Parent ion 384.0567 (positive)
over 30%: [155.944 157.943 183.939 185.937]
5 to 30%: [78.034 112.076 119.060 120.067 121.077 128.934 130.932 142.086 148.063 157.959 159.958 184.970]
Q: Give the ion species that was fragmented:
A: [M+H]+
Q: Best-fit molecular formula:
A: C15H18BrN3O4
Q: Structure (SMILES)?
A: CN(CC(=O)N1CCC(C(=O)O)CC1)C(=O)c1ccncc1Br
Q: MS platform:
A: Bruker timsTOF Pro 2
Q: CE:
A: 60 eV
Q: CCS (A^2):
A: 171.1
